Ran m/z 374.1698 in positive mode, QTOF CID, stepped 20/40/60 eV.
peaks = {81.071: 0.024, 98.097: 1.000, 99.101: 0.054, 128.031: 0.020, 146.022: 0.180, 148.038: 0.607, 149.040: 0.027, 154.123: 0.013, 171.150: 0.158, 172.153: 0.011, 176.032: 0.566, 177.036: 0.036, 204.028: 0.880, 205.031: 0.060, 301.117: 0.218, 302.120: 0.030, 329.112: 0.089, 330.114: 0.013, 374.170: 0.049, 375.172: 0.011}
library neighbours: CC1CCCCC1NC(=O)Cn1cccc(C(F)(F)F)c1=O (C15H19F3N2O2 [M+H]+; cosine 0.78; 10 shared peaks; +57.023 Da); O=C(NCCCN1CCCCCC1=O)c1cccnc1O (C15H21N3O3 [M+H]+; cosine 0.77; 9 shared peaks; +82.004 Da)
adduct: [M+H]+
candidate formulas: C10H22F3N9OS (+1.4 ppm), C17H22F3N3O3 (+3.2 ppm), C12H23ClF3N7O (+5.5 ppm); 75 CHNOPSFCl formulas within 10 ppm
formula: C17H22F3N3O3
neutral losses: C2H7N (dimethylamine or ethylamine) to 329.112
smiles: CCNC(=O)C1(NC(=O)Cn2cccc(C(F)(F)F)c2=O)CCCCC1
